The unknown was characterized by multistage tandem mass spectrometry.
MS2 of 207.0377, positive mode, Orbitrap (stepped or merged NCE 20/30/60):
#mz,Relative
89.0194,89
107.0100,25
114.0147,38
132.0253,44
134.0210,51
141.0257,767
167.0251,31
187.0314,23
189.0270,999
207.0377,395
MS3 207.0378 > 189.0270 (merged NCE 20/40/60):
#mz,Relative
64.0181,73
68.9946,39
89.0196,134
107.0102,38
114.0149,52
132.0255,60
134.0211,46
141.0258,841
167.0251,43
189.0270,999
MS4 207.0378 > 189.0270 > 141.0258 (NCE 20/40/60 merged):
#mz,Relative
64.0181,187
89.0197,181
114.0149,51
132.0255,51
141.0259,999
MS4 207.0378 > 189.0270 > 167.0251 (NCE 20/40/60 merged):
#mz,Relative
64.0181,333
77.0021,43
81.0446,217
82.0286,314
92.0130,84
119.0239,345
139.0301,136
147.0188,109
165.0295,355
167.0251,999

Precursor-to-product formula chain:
C7H6F3N2O2+ -(H2O)-> C7H4F3N2O+ -(CHFO)-> C6H3F2N2+
1. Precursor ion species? [M+H]+
2. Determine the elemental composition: C7H5F3N2O2
3. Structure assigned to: 2-AMINO-4-(TRIFLUOROMETHYL)NICOTINIC ACID
4. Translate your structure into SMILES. Nc1nccc(C(F)(F)F)c1C(=O)O
